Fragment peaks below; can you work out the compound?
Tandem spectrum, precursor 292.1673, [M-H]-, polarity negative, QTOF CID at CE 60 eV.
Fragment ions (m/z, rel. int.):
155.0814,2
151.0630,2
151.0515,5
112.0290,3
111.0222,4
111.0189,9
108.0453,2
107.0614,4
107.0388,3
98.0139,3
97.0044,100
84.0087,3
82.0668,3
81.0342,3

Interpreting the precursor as [M-H]- gives M = 292.1673 + 1.0073, i.e. 293.1746 Da.
Candidates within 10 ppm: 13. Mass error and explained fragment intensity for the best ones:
C15H23N3O3 +2.2 ppm, 95%
C13H28NO4P -3.5 ppm, 84%
C10H24ClN7O +5.1 ppm, 84%
C9H24N7O2P +5.7 ppm, 91%
C8H20FN9O2 +7.4 ppm, 94%
Result: C15H23N3O3 explains the most MS/MS signal at +2.2 ppm, RDBE 6.
Interpreting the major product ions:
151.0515 C7H7N2O2-, loss of C8H15NO
111.0189 C4H3N2O2-, loss of C11H19NO
107.0614 C6H7N2-, loss of C9H15NO3
98.0139 C3H2N2O2-, loss of C12H20NO
97.0044 C3HN2O2-, loss of C12H21NO
84.0087 C3H2NO2-, loss of C12H20N2O
81.0342 C5H5O-, loss of C10H17N3O2
Candidate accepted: CCC(C)C1NC(=O)N(CC(C)c2c(C)noc2C)C1=O, C15H23N3O3.
